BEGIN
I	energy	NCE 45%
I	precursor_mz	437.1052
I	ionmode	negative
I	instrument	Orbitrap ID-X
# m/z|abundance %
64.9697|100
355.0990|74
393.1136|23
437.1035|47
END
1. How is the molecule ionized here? [M-H]-
2. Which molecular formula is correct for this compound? C19H23ClN4O4S
3. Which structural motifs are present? lactam; sulfonamide; benzene ring; pyrazole; aryl chloride
4. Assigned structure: Cc1nn2c(c1-c1ccc(Cl)c(S(=O)(=O)NCCC(C)C)c1)NC(=O)CCC2=O
